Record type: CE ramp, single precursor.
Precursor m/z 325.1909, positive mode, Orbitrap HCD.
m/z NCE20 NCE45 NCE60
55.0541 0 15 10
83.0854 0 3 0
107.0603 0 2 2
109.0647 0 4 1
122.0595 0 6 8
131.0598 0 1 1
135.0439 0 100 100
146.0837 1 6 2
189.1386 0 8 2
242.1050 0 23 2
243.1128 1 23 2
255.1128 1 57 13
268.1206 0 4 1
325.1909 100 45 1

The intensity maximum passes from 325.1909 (C20H25N2O2+) at low energy to 135.0439 (C8H7O2+) at high energy.
Q: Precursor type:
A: [M+H]+
Q: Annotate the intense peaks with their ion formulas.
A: 255.1128 C15H15N2O2+, 243.1128 C14H15N2O2+, 242.1050 C14H14N2O2+, 135.0439 C8H7O2+, 55.0541 C4H7+
Q: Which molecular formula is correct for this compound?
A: C20H24N2O2
Q: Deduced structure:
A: COc1ccc(C(=O)Nc2ccc(N3CCCCC3C)cc2)cc1
Q: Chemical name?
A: 4-methoxy-N-[4-(2-methyl-1-piperidinyl)phenyl]benzamide
